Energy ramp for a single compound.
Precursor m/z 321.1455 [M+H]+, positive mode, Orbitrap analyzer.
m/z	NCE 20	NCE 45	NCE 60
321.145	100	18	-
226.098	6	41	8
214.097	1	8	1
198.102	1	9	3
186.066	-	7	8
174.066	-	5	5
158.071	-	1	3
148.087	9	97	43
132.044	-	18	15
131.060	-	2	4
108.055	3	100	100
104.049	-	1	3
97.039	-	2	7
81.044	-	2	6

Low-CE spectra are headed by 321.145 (C17H17N6O+); high-CE spectra are headed by 108.055 (C5H6N3+).
Fragments: 226.098 C13H12N3O+, 148.087 C8H10N3+, 132.044 C8H6NO+, 108.055 C5H6N3+
Formula: C17H16N6O
Smiles: O=c1ccc(-c2ccncc2)nn1CC1CN(c2ncccn2)C1
Name: 6-(pyridin-4-yl)-2-{[1-(pyrimidin-2-yl)azetidin-3-yl]methyl}-2,3-dihydropyridazin-3-one
